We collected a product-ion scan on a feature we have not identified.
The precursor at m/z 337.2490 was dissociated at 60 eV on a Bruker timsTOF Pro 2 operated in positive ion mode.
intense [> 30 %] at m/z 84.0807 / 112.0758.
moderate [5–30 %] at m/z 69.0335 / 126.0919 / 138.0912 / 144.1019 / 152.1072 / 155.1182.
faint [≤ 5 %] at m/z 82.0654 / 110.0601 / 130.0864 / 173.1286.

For [M+H]+ the neutral molecule weighs 337.2490 - 1.0073 = 336.2417.
Accurate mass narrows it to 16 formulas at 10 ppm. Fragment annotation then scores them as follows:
C12H32N8OS -0.8 ppm, 86%
C19H32N2O3 +1.3 ppm, 100%
C13H33N6O2P +4.3 ppm, 92%
C12H29FN8O2 +5.9 ppm, 92%
C15H28N8O +9.3 ppm, 94%
Final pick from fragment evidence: C19H32N2O3, at +1.3 ppm, RDBE 5.
Identify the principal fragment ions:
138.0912 C8H12NO+, loss of C11H21NO2
126.0919 C7H12NO+, loss of C12H21NO2
112.0758 C6H10NO+, loss of C13H23NO2
84.0807 C5H10N+, loss of C14H23NO3; tetrahydropyridinium (piperidine type)
69.0335 C4H5O+, loss of C15H28N2O2
The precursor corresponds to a C19H32N2O3 species with structure O=C(NCCOC1CCCCCC1)C1CCCN(C(=O)C2CC2)C1.
